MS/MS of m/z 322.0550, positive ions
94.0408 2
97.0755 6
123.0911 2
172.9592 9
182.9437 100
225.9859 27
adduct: [M+H]+
neutral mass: 321.0477
formula: C14H16BrN3O
smiles: Cc1cc(C)n(CCNC(=O)c2cccc(Br)c2)n1
instrument: Orbitrap ID-X
collision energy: NCE 60
